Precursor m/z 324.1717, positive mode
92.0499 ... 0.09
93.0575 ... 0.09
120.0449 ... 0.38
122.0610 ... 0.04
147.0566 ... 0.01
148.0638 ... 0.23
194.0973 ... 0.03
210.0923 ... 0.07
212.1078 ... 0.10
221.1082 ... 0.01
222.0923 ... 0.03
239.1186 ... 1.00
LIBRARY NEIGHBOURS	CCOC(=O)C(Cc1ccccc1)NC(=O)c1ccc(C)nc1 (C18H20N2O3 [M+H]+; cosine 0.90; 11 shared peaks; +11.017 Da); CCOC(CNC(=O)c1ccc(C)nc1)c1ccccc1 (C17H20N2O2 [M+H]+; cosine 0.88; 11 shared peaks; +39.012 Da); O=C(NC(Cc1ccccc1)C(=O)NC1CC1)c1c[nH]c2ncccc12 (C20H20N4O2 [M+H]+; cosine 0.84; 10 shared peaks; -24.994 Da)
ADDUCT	[M+H]+
NEUTRAL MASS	323.1634
FORMULA	C19H21N3O2
FRAGMENTS	239.1186 C15H15N2O+, 222.0923 C15H12NO+, 210.0923 C14H12NO+, 148.0638 C8H8N2O+, 122.0610 C7H8NO+, 120.0449 C7H6NO+, 93.0575 C6H7N+, 92.0499 C6H6N+
SMILES	Cc1ccc(C(=O)NC(Cc2ccccc2)C(=O)NC2CC2)cn1
NAME	N-cyclopropyl-2-[(6-methylpyridin-3-yl)formamido]-3-phenylpropanamide
INSTRUMENT	Bruker timsTOF Pro 2
COLLISION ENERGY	40 eV
